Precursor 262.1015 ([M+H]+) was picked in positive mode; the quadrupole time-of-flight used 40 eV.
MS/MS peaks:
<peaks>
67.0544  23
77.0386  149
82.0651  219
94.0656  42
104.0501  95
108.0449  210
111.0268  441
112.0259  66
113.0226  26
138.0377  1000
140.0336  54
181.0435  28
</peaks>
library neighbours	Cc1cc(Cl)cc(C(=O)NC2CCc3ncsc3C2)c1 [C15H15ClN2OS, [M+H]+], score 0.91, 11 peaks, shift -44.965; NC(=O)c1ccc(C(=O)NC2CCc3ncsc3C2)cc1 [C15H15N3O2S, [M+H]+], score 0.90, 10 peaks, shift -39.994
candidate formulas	C13H15N3OS (+2.5 ppm), C12H20ClNOS (-4.6 ppm), C11H17FNO3P (+4.7 ppm), C7H18Cl2FN5 (+7.3 ppm); 24 CHNOPSFCl formulas within 10 ppm
formula	C13H15N3OS
fragments	138.0377 C7H8NS+; 111.0268 C6H7S+; 108.0449 C6H6NO+; 82.0651 C5H8N+
smiles	Cc1c[nH]cc1C(=O)NC1CCc2ncsc2C1
name	4-methyl-N-[(6S)-4,5,6,7-tetrahydro-1,3-benzothiazol-6-yl]-1H-pyrrole-3-carboxamide
